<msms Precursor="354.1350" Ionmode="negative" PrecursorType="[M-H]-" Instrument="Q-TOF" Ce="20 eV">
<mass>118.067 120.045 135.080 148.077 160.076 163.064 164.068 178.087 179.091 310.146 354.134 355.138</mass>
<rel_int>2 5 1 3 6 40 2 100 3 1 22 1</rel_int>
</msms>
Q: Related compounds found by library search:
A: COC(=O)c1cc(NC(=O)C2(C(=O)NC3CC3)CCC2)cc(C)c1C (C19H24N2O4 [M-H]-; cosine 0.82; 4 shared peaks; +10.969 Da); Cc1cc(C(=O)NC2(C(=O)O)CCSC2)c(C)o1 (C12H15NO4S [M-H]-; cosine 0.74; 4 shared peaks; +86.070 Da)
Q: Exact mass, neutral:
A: 355.1420
Q: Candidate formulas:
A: C20H21NO5 (+0.9 ppm), C21H25NS2 (-1.6 ppm), C14H22N5O4P (+3.8 ppm); 64 CHNOPSFCl formulas within 10 ppm
Q: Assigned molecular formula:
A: C20H21NO5
Q: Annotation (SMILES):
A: COc1ccc(CNC(=O)CC2OCCc3ccccc32)cc1C(=O)O
